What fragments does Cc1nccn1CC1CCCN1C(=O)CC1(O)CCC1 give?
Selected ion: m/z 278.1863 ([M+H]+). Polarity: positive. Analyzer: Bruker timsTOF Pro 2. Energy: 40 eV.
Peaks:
mz,intensity,formula
71.049,3,C4H7O+
84.081,35,C5H10N+
126.092,100,C7H12NO+
178.123,2,C11H16NO+
196.134,7,C11H18NO2+
